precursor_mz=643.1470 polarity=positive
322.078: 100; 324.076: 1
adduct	[2M+H]+
formula	C13H12FN5O2S
instrument	Bruker timsTOF Pro 2
collision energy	20 eV
ccs	234.0
